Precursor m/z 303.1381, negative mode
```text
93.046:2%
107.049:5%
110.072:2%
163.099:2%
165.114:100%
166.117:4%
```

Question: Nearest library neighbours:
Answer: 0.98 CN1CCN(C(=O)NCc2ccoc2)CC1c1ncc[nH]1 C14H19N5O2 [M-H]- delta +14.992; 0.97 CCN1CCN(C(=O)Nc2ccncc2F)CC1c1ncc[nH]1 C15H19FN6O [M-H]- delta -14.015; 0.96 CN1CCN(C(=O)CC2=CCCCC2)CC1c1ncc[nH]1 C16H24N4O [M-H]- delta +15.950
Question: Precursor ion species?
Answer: [M-H]-
Question: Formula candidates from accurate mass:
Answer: C14H17FN6O (+1.9 ppm), C21H20O2 (-3.1 ppm), C13H22ClFN4O (-4.1 ppm), C9H17F5N6 (+6.2 ppm), C10H23ClF2N4O2 (-7.8 ppm); 30 CHNOPSFCl formulas within 10 ppm
Question: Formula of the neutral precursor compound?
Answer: C14H17FN6O
Question: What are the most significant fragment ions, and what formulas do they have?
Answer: 165.114 C8H13N4-
Question: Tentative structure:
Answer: CN1CCN(C(=O)Nc2ccncc2F)CC1c1ncc[nH]1
Question: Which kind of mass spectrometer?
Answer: Bruker timsTOF Pro 2
Question: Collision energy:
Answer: 40 eV
Question: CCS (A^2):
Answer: 166.2
